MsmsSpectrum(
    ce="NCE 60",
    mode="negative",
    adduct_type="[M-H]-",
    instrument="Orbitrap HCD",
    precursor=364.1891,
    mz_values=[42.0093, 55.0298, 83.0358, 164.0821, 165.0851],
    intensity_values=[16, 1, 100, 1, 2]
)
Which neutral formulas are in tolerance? C19H23N7O (-0.1 ppm), C21H26F3NO (-0.7 ppm), C17H33FNO2PS (+2.8 ppm), C16H24FN7O2 (-3.2 ppm), C18H27F4NO2 (-3.9 ppm); 20 CHNOPSFCl formulas within 5 ppm. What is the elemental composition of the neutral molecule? C19H23N7O. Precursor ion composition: C19H22N7O-. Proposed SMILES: c1(CNC(=O)C(Cc2ccccc2)n2nnnc2C)cccc(N(C)C)n1.
